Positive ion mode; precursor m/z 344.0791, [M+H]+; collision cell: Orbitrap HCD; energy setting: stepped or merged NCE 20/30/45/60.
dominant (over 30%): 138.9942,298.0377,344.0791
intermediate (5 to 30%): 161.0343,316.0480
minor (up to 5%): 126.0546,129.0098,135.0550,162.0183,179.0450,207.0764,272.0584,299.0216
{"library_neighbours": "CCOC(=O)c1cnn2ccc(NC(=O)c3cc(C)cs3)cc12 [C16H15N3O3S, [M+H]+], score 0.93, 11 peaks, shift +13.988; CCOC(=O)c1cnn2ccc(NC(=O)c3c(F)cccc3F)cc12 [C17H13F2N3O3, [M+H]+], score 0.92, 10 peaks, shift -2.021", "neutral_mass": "343.0724", "formula": "C17H14ClN3O3", "fragments": "316.0480 C15H11ClN3O3+, 298.0377 C15H9ClN3O2+, 161.0343 C8H5N2O2+, 138.9942 C7H4ClO+, 135.0550 C7H7N2O+", "smiles": "CCOC(=O)c1cnn2ccc(NC(=O)c3ccccc3Cl)cc12"}
